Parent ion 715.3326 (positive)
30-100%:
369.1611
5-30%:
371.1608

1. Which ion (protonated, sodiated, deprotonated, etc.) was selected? [2M+Na]+
2. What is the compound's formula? C19H26N2O2S
3. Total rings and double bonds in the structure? 8
4. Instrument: Bruker timsTOF Pro 2
5. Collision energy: 60 eV
6. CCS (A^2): 275.2
